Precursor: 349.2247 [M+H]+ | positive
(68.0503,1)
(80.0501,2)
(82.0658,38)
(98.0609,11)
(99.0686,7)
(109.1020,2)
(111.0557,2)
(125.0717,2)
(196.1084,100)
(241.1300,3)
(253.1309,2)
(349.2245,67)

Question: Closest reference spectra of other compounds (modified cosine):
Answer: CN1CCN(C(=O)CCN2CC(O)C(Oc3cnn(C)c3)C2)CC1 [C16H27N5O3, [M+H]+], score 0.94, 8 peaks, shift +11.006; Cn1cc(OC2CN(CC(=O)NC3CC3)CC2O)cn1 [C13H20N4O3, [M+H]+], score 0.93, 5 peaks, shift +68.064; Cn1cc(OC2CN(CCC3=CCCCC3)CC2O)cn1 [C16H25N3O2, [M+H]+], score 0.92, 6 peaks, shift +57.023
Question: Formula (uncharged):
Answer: C18H28N4O3
Question: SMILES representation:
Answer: Cn1cc(OC2CN(CC(=O)NCCC3=CCCCC3)CC2O)cn1
Question: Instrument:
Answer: Bruker timsTOF Pro 2
Question: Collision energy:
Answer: stepped 20/40/60 eV
Question: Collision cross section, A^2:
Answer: 195.3
